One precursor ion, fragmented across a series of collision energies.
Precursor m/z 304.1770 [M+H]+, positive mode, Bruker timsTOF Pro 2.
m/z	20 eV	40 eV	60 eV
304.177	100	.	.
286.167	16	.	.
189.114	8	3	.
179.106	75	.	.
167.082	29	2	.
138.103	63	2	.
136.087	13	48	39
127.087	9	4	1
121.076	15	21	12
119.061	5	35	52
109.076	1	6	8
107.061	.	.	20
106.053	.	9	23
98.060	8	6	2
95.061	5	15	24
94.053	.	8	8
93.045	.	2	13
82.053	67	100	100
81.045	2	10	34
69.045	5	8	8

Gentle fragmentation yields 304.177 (C15H22N5O2+) as the main ion, while stronger fragmentation makes 82.053 (C4H6N2+) the main ion.
{"fragments": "286.167 C15H20N5O+, 167.082 C8H11N2O2+, 138.103 C7H12N3+, 136.087 C7H10N3+, 121.076 C7H9N2+, 119.061 C7H7N2+, 107.061 C6H7N2+, 106.053 C6H6N2+", "formula": "C15H21N5O2", "name": "1-[2-(1H-imidazol-2-yl)pyrrolidin-1-yl]-2-[(1,3,5-trimethyl-1H-pyrazol-4-yl)oxy]ethan-1-one", "smiles": "Cc1nn(C)c(C)c1OCC(=O)N1CCCC1c1ncc[nH]1"}
